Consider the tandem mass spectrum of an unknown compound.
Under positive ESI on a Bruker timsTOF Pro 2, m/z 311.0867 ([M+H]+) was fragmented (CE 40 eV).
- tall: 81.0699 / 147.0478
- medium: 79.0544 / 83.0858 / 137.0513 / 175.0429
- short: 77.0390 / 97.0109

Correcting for [M+H]+, the parent compound comes out at 311.0867 - 1.0073 = 310.0794 Da.
65 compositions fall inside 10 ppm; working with C14H15FN2O3S (+2.2 ppm; RDBE 8).
Consistent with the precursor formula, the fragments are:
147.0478 C6H11O2S+, loss of C8H5FN2O
137.0513 C7H6FN2+, loss of C7H10O3S
83.0858 C6H11+, loss of C8H5FN2O3S
81.0699 C6H9+, loss of C8H7FN2O3S
79.0544 C6H7+, loss of C8H9FN2O3S
Which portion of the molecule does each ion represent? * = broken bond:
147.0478 *CC1CCCS(=O)(=O)C1
79.0544 *c1ccccc1*
This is 3-{[3-(2-fluorophenyl)-1,2,4-oxadiazol-5-yl]methyl}-1lambda6-thiane-1,1-dione (C14H15FN2O3S): O=S1(=O)CCCC(Cc2nc(-c3ccccc3F)no2)C1
